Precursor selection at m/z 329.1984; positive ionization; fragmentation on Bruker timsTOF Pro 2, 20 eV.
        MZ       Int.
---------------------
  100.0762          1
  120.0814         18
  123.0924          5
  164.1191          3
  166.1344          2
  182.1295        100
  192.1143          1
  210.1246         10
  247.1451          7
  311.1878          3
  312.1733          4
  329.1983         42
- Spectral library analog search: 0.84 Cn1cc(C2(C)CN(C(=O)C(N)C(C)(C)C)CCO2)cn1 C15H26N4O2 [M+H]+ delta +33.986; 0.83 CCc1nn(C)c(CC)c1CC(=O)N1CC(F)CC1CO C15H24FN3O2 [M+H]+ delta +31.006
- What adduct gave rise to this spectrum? [M+H]+
- What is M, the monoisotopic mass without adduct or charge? 328.1899
- Give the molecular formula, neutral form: C18H24N4O2
- Which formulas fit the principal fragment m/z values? 312.1733 C18H22N3O2+, 247.1451 C14H19N2O2+, 210.1246 C10H16N3O2+, 182.1295 C9H16N3O+, 123.0924 C7H11N2+, 120.0814 C8H10N+
- Structure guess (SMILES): Cn1cc(C2(C)CN(C(=O)C(N)Cc3ccccc3)CCO2)cn1
